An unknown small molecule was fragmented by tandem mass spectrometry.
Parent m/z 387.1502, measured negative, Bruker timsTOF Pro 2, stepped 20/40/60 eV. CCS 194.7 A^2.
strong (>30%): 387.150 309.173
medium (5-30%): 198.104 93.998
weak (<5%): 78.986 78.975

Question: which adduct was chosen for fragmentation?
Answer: [M-H]-
Question: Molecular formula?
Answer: C19H24N4O3S
Question: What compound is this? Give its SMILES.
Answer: CS(=O)(=O)N1CCC(C(=O)Nc2c3c(nn2-c2ccccc2)CCC3)CC1
